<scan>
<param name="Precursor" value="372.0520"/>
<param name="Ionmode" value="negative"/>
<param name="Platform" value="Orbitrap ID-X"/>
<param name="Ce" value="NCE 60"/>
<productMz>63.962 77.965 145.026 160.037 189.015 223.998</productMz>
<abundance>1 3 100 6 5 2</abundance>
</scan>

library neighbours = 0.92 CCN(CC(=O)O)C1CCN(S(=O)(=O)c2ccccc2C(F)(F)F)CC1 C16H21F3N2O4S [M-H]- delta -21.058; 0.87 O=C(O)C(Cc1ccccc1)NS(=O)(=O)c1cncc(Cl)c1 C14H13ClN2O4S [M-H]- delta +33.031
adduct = [M-H]-
candidate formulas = C19H11ClF3N3 (-0.2 ppm), C12H13F2N7OS2 (+0.5 ppm), C16H14F3NO4S (-0.8 ppm), C11H21Cl2F3NO3P (+1.2 ppm); 72 CHNOPSFCl formulas within 5 ppm
formula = C16H14F3NO4S
smiles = O=C(O)C(Cc1ccccc1)NS(=O)(=O)c1ccccc1C(F)(F)F
